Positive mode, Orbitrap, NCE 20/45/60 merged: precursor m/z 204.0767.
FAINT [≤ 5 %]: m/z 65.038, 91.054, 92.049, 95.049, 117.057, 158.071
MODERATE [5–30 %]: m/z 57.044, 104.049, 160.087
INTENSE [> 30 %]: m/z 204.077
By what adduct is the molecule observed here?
[M+H]+
Mass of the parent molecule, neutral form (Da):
203.0695
Identify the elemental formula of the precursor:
C10H10N3O2+
Formula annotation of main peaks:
160.087 C9H10N3+
Which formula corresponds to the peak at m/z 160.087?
C9H10N3+
Mass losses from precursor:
CO2 (carbon dioxide) to 160.087
What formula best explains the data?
C10H9N3O2
Determine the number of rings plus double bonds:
8
Substructures:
carboxylic acid, benzene ring
Give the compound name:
4-(1-methyl-1H-1,2,4-triazol-5-yl)benzoic acid
Structure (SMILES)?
c1cc(-c2ncnn2C)ccc1C(=O)O
